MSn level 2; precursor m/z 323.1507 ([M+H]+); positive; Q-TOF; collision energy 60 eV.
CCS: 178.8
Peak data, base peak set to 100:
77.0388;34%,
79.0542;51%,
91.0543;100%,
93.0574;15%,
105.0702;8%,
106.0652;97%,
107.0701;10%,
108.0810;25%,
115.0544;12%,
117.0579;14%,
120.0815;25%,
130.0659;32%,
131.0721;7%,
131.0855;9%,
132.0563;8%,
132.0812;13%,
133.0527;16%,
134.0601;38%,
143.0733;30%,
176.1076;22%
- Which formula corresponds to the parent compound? C18H18N4O2
- Functional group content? amide, aniline nitrogen, nitrile, benzene ring, pyridine
- Give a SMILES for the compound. N#Cc1cccnc1NCc1cccc(NC(=O)C2CCCO2)c1
